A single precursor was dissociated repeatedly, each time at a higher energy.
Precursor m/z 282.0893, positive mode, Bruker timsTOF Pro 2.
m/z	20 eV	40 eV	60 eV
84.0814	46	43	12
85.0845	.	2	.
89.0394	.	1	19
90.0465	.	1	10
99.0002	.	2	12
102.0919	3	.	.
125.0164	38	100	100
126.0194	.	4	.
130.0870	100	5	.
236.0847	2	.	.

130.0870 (C6H12NO2+) rules the low-energy spectrum, and 125.0164 (C7H6Cl+) rules the high-energy one.
Question: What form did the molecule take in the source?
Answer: [M+H]+
Question: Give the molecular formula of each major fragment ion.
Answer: 130.0870 C6H12NO2+, 125.0164 C7H6Cl+, 89.0394 C7H5+, 84.0814 C5H10N+
Question: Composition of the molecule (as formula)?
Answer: C14H16ClNO3
Question: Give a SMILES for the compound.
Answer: CC(C(=O)O)N(C(=O)Cc1ccc(Cl)cc1)C1CC1
Question: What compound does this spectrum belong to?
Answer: 2-[2-(4-chlorophenyl)-N-cyclopropylacetamido]propanoic acid
